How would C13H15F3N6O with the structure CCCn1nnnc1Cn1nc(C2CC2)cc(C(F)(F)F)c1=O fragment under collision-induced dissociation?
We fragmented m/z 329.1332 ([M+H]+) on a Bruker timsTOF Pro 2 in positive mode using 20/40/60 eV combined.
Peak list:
BEGIN PEAKS
120.0449;15% <C7H6NO+>,
141.0397;15%,
188.0325;15% <C8H5F3NO+>,
189.0405;36%,
217.0590;100% <C9H8F3N2O+>,
244.0700;50%,
286.1169;16%,
329.1339;53% <C13H16F3N6O+>
END PEAKS
